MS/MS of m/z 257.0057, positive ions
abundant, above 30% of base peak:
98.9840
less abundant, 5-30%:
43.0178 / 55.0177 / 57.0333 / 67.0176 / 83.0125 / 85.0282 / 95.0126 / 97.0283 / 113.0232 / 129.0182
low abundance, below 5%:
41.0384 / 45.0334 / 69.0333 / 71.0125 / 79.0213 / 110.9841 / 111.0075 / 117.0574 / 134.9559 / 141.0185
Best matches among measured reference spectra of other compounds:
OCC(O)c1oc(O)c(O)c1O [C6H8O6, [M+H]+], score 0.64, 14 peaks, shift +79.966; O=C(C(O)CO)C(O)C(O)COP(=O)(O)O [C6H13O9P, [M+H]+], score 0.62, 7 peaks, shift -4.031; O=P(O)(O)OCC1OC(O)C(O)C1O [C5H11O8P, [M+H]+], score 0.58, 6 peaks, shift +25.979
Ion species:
[M+H]+
From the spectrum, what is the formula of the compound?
C6H9O9P
Assign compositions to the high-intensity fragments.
129.0182 C5H5O4+, 98.9840 H4O4P+, 95.0126 C5H3O2+
Sum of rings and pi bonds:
3
What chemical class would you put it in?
Organoheterocyclic compounds > Dihydrofurans > Furanones
Please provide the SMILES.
O=C1OC(C(O)CO)C(O)=C1OP(=O)(O)O
Give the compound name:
L-Ascorbic acid 2-phosphate
Instrument:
Orbitrap ID-X
CE:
NCE 60%
